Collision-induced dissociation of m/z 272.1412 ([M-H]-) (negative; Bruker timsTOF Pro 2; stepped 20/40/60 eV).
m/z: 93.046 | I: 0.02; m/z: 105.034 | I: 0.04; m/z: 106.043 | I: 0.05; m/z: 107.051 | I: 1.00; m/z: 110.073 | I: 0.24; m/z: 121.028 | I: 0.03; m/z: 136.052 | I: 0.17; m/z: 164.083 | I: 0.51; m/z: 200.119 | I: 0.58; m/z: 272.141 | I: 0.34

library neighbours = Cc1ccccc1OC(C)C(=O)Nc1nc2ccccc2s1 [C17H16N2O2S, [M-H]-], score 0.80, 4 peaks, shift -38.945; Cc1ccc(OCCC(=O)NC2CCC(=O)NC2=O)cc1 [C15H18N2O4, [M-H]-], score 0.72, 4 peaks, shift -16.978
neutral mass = 273.1477
formula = C15H19N3O2
fragments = 200.119 C12H14N3-, 164.083 C8H10N3O-, 136.052 C6H6N3O-, 110.073 C5H8N3-, 107.051 C7H7O-, 106.043 C5H4N3-, 105.034 C7H5O-
smiles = CCc1c[nH]nc1NC(=O)C(C)Oc1ccc(C)cc1
